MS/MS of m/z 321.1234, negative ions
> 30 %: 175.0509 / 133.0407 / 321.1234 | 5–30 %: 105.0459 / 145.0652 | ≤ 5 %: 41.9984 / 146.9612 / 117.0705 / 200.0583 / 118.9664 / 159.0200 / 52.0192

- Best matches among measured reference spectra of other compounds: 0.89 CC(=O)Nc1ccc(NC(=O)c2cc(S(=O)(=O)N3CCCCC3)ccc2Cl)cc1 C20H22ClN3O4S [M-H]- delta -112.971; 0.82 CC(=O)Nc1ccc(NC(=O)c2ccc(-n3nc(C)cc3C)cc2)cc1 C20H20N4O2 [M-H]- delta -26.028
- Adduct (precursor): [M-H]-
- Formula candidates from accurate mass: C13H19N6O2P (-0.1 ppm), C19H21ClF2 (+2.1 ppm), C19H18N2O3 (-3.3 ppm), C9H19ClF4N6 (+3.4 ppm), C13H23ClN2O5 (+3.5 ppm); 24 CHNOPSFCl formulas within 5 ppm
- Formula: C19H18N2O3
- List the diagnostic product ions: 41.9984 = cyanate
- Substructure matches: amide, benzene ring, furan
- Enter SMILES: CC(=O)Nc1ccc(NC(=O)c2oc3ccc(C)cc3c2C)cc1
- Instrument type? Orbitrap ID-X, MSn scans merged into one pseudo-MS2
- Collision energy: stepped or merged NCE 20/30/40/60
